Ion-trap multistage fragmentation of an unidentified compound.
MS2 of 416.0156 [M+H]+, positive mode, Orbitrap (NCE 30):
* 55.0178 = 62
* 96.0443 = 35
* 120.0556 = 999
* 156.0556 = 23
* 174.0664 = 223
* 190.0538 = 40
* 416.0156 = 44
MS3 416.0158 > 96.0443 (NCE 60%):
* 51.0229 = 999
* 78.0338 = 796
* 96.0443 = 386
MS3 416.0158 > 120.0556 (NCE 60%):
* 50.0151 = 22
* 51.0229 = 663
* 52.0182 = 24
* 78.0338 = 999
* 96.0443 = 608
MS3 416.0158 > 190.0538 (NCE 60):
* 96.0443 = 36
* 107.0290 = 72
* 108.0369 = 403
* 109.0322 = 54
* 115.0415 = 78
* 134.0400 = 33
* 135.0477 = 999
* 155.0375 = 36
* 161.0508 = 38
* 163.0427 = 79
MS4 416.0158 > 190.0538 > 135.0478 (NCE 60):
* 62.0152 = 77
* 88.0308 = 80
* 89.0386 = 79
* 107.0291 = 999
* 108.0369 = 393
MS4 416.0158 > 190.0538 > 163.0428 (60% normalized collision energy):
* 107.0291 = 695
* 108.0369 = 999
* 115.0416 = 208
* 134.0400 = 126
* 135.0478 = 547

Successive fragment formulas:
C17H12BrFN5O2+ -(C11H6BrFN2O2)-> C6H6N3+
C17H12BrFN5O2+ -(C7H5BrN3O)-> C10H7FN2O+ -(C2HNO)-> C8H6FN+
C17H12BrFN5O2+ -(C7H5BrN3O)-> C10H7FN2O+ -(CHN)-> C9H6FNO+
Q: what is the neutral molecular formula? C17H11BrFN5O2
Canonical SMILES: Fc1ccc(Br)cc1-c1noc(CCc2nc(-c3ccccn3)no2)n1
